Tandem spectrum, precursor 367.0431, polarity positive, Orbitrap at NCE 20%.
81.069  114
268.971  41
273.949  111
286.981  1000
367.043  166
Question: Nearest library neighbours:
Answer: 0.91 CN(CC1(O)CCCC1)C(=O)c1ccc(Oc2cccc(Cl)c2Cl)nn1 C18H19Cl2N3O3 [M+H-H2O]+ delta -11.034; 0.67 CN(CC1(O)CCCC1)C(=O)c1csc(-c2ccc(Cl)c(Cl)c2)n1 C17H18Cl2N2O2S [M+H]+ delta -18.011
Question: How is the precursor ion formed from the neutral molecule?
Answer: [M+H-H2O]+
Question: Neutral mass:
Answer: 384.0466
Question: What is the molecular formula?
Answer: C17H18Cl2N2O2S
Question: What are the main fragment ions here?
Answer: 286.981 C11H9Cl2N2OS+; 268.971 C11H7Cl2N2S+; 81.069 C6H9+
Question: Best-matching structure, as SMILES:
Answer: CN(CC1(O)CCCC1)C(=O)c1csc(-c2ccc(Cl)cc2Cl)n1
